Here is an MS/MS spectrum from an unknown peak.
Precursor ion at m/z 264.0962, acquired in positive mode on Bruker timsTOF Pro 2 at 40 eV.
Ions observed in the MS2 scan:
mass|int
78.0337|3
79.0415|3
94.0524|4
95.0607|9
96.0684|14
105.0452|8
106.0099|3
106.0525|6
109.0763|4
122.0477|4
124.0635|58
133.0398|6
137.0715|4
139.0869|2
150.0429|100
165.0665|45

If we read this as [M+H]+, the neutral should be 264.0962 - 1.0073 = 263.0889 Da.
Accurate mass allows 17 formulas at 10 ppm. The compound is C10H12F3N3O2 (+2.9 ppm, 5 rings plus double bonds).
Consistent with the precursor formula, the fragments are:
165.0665 C8H9N2O2+, loss of C2H4F3N
150.0429 C7H6N2O2+, loss of C3H7F3N
133.0398 C7H5N2O+, loss of C3H8F3NO
124.0635 C6H8N2O+, loss of C4H5F3NO
106.0525 C6H6N2+, loss of C4H7F3NO2
105.0452 C6H5N2+, loss of C4H8F3NO2
96.0684 C5H8N2+, loss of C5H5F3NO2
95.0607 C5H7N2+, loss of C5H6F3NO2
94.0524 C5H6N2+, loss of C5H7F3NO2
Observed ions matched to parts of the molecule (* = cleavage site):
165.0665 *C(=O)Nc1cc(C)cnc1OC
133.0398 *C(=O)Nc1cc(C)cnc1*
106.0525 *Nc1cc(C)cnc1*
105.0452 *Nc1cc(C)cnc1*
With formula C10H12F3N3O2, the structure that explains the spectrum is COc1ncc(C)cc1NC(=O)NCC(F)(F)F.
